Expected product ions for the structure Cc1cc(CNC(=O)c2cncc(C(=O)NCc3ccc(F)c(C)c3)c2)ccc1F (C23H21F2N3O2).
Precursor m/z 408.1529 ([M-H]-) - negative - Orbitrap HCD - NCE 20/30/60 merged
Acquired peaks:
41.9981 (6, CNO-), 121.0404 (10, C6H5N2O-), 134.0411 (4, C8H5FN-), 136.0568 (7, C8H7FN-), 164.0517 (3, C9H7FNO-), 243.0931 (56), 275.0830 (3), 408.1507 (100)
